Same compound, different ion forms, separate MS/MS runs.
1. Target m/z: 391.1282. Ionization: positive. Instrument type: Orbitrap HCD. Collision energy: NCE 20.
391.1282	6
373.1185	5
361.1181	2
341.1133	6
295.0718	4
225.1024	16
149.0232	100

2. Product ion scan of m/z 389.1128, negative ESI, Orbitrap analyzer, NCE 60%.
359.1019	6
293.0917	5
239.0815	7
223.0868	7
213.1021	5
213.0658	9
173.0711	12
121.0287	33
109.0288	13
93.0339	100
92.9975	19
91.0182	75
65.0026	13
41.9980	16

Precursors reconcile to 390.1209 from 391.1282 as [M+H]+; 390.1201 from 389.1128 as [M-H]-.
Anyone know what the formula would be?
C22H18N2O5
Fragment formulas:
from the [M+H]+ precursor, 373.1185 C22H17N2O4+, 295.0718 C16H11N2O4+, 225.1024 C14H13N2O+, 149.0232 C8H5O3+
Structure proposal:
O=C(Nc1ccc2c(c1)N(C(=O)c1ccco1)CCC2)c1ccc2c(c1)OCO2
